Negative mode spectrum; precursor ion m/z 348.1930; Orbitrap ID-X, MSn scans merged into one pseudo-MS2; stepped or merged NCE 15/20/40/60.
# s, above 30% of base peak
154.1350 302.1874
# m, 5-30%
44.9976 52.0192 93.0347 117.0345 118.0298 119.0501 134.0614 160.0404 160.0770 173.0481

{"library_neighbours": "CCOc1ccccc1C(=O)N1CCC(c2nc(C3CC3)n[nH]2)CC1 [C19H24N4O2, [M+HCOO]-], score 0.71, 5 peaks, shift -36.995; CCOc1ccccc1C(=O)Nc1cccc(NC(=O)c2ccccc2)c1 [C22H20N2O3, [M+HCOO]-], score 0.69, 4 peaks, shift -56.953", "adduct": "[M+HCOO]-", "candidate_formulas": "C17H25N3O2 (+0.4 ppm), C12H26ClN7 (+3.2 ppm), C14H26FN3O3 (-3.4 ppm); 5 CHNOPSFCl formulas within 5 ppm", "formula": "C17H25N3O2", "class": "Phenylpropanoids and polyketides / Coumarins and derivatives", "name": "4-[(3-{[3-(dimethylamino)propyl]amino}propyl)amino]-2H-chromen-2-one", "smiles": "CN(C)CCCNCCCNc1cc(=O)oc2ccccc12"}
